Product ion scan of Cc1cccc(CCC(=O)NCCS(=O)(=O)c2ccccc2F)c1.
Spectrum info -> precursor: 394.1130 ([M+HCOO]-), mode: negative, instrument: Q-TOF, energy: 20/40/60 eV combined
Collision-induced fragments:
faint, <5% | 348.1060 [C18H19FNO3S-]; 163.0770
moderate, 5-30% | 238.1234; 95.0298 [C6H4F-]; 92.0503
intense, >30% | 328.1008 [C18H18NO3S-]; 182.0279 [C8H8NO2S-]; 118.0660 [C8H8N-]
